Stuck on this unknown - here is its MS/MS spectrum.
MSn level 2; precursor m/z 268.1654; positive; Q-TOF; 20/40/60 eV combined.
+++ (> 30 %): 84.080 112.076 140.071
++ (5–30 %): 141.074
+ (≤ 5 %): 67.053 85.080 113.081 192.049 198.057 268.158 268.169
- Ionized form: [M+H]+
- Anyone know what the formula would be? C13H21N3O3
- Resolved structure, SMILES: C1CNC(=O)CC(C)N1C(=O)CN1CCCCC1=O
